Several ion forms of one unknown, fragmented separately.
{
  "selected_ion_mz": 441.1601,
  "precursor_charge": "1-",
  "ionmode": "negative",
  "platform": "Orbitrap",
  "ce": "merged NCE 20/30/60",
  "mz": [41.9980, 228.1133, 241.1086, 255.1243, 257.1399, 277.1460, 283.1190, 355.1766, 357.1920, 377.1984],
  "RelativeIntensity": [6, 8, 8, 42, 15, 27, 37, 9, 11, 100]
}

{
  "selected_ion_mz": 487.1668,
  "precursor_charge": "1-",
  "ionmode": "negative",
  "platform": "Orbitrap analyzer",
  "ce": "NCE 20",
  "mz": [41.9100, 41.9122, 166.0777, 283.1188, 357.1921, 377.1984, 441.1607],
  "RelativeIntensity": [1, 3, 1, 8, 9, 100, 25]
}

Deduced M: 442.1674 from 441.1601 as [M-H]-, 442.1686 from 487.1668 as [M+HCOO]-.
- Identify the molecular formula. C19H27FN4O5S
- Fragment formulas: from the [M+HCOO]- precursor, 441.1607 C19H26FN4O5S-, 377.1984 C19H26FN4O3-, 357.1921 C19H25N4O3-
- Predicted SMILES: CN1c2cc(F)c(NC(=O)C3CCCN(C(=O)OC(C)(C)C)C3)cc2N(C)S1(=O)=O
